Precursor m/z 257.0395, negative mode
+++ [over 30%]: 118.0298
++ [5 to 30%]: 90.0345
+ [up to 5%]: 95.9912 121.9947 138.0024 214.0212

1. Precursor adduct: [M-H]-
2. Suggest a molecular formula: C13H10N2O2S
3. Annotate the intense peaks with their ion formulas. 214.0212 C11H6N2OS-
4. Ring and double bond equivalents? 10
5. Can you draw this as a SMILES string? Cc1oncc1-c1csc(-c2ccccc2O)n1
6. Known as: 2-[4-(5-methyl-1,2-oxazol-4-yl)-1,3-thiazol-2-yl]phenol
7. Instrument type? Bruker timsTOF Pro 2
8. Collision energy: 40 eV
9. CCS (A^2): 155.2
